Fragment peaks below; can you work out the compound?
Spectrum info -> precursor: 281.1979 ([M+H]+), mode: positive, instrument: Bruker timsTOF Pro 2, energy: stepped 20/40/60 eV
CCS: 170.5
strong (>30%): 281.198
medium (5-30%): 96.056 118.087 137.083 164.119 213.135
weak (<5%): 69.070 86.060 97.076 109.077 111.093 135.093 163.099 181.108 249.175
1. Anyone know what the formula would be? C14H24N4O2
2. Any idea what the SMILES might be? COCC(O)CN1CCc2nnn(C3CC(C)C3)c2C1
